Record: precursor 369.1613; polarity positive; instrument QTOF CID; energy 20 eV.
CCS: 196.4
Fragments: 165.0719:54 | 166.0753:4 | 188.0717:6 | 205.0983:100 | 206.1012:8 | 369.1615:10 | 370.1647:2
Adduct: [M+H]+
Formula: C21H21FN2O3
Smiles: O=C(NC1CCCOc2c(F)cccc21)c1ccc(NC(=O)C2CC2)cc1
